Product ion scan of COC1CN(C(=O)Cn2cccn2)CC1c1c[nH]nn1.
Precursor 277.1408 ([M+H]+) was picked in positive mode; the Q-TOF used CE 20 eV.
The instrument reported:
80.0504 (int. 6) <C5H6N+>
81.0459 (int. 40) <C4H5N2+>
92.0501 (int. 7) <C6H6N+>
107.0612 (int. 35) <C6H7N2+>
108.0688 (int. 20) <C6H8N2+>
109.0405 (int. 7) <C5H5N2O+>
109.0767 (int. 13)
112.0763 (int. 11) <C6H10NO+>
121.0767 (int. 21)
124.0765 (int. 25) <C7H10NO+>
131.0612 (int. 19)
136.0763 (int. 9)
141.1032 (int. 8)
149.0721 (int. 25) <C8H9N2O+>
153.1030 (int. 33)
163.0876 (int. 10) <C9H11N2O+>
169.1093 (int. 7) <C7H13N4O+>
191.0935 (int. 8) <C9H11N4O+>
249.1355 (int. 19)
277.1413 (int. 100) <C12H17N6O2+>
CCS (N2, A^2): 158.6
